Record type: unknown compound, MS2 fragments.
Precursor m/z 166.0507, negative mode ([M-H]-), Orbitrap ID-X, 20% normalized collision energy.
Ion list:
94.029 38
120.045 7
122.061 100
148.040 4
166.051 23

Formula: C8H9NO3. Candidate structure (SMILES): O=C(O)CCc1ccc(=O)[nH]c1.
